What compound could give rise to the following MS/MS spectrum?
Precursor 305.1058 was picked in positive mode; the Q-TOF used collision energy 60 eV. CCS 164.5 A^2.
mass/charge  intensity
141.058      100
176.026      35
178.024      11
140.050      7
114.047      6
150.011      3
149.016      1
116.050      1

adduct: [M+H]+
formula: C16H17ClN2O2
smiles: O=C(O)C1CCCCN1Cc1ccc(Cl)c2cccnc12
